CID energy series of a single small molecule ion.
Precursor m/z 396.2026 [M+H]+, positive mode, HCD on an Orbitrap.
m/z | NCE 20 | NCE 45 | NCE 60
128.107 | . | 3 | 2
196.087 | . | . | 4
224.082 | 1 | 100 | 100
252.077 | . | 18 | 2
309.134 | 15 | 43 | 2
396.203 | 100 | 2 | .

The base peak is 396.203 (C21H26N5O3+) when the collision energy is low and 224.082 (C13H10N3O+) when it is high.
1. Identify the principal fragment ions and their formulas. 309.134 C17H17N4O2+, 252.077 C14H10N3O2+, 224.082 C13H10N3O+
2. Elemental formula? C21H25N5O3
3. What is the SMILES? O=C(Cn1c(=O)n(-c2ccccc2)c2ncccc21)NCCCN1CCOCC1
4. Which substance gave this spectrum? N-[3-(MORPHOLIN-4-YL)PROPYL]-2-{2-OXO-3-PHENYL-1H,2H,3H-IMIDAZO[4,5-B]PYRIDIN-1-YL}ACETAMIDE
